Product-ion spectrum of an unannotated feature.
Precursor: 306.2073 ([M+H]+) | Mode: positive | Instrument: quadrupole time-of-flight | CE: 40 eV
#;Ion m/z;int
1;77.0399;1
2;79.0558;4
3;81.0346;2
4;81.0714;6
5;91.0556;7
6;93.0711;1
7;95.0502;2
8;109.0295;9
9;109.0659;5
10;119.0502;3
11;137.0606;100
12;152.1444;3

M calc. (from [M+H]+): 306.2073 - 1.0073 = 305.2000 Da
How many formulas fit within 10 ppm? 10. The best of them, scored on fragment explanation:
C11H27N7OS +0.8 ppm, 86%
C18H27NO3 +3.0 ppm, 100%
C13H28ClN5O +5.8 ppm, 83%
Consensus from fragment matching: C18H27NO3 (+3.0 ppm error, RDBE 6).
My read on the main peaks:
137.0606 C8H9O2+, loss of C10H19NO
119.0502 C8H7O+, loss of C10H21NO2
109.0659 C7H9O+, loss of C11H19NO2
109.0295 C6H5O2+, loss of C12H23NO
91.0556 C7H7+, loss of C11H21NO3
81.0714 C6H9+, loss of C12H19NO3
79.0558 C6H7+, loss of C12H21NO3
Substructures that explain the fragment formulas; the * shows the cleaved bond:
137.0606 *C(=O)c1ccoc1CCC
109.0659 *c1ccoc1CCC
109.0295 *Cc1occc1C(*)=O
81.0714 *C1CCCCC1*
Hit: 2-[1-(2-propylfuran-3-carbonyl)pyrrolidin-2-yl]cyclohexan-1-ol, C18H27NO3, CCCc1occc1C(=O)N1CCCC1C1CCCCC1O
